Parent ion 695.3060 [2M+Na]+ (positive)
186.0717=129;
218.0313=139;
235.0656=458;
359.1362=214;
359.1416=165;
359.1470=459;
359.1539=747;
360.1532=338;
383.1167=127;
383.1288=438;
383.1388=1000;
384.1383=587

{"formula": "C19H20N4O2", "precursor_ion": "C38H40N8NaO4+", "fragments": "359.1470 C19H20N4NaO2+", "groups": "alcohol; urea; benzene ring; pyrazole", "smiles": "O=C(Nc1cnn(-c2ccccc2)c1)NC(CCO)c1ccccc1", "name": "1-[(1R)-3-hydroxy-1-phenylpropyl]-3-(1-phenyl-1H-pyrazol-4-yl)urea", "instrument": "Bruker timsTOF Pro 2", "collision_energy": "60 eV", "ccs": "271.9"}
